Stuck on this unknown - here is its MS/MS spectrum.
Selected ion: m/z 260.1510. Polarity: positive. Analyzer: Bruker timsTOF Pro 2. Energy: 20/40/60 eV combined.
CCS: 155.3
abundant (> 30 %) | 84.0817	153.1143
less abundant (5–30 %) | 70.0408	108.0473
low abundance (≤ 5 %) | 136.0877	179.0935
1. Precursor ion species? [M+H]+
2. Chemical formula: C13H17N5O
3. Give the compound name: 1-(3-methyl-1H-pyrrole-2-carbonyl)-2-(1H-1,2,4-triazol-3-yl)piperidine
4. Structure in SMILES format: Cc1cc[nH]c1C(=O)N1CCCCC1c1nc[nH]n1
